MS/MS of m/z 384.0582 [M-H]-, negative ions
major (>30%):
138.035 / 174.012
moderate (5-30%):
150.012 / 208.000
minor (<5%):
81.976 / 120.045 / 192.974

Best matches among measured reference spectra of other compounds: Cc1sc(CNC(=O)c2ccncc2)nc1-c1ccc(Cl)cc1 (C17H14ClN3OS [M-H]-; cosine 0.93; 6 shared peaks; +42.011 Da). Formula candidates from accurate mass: C19H16ClN3O2S (+0.8 ppm), C12H16ClN9S2 (-1.0 ppm), C8H16Cl2F3N7O3 (+2.9 ppm); 176 CHNOPSFCl formulas within 10 ppm. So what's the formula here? C19H16ClN3O2S. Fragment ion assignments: 208.000 C10H7ClNS-. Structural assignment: Cc1sc(CNC(=O)c2ccc(C(N)=O)cc2)nc1-c1ccc(Cl)cc1. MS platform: Bruker timsTOF Pro 2. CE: 60 eV. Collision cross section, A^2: 202.2.
